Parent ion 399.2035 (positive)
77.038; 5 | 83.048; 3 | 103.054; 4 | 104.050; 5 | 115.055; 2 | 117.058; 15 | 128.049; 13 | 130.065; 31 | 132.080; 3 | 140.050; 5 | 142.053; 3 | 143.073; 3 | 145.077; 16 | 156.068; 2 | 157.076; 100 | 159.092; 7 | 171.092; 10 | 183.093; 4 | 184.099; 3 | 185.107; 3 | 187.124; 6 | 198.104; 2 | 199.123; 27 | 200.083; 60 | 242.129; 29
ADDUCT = [M+H]+
NEUTRAL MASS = 398.1954
FORMULA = C21H26N4O4
FRAGMENTS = 242.129 C14H16N3O+; 200.083 C11H10N3O+; 199.123 C13H15N2+; 171.092 C11H11N2+; 159.092 C10H11N2+; 157.076 C10H9N2+; 145.077 C9H9N2+; 128.049 C9H6N+
DIAGNOSTIC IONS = 77.038 = phenyl
SMILES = CC(C)c1nn(-c2ccccc2)cc1CNC(=O)N1CC2COCC2(C(=O)O)C1
INSTRUMENT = Bruker timsTOF Pro 2
COLLISION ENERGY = 60 eV
CCS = 199.2
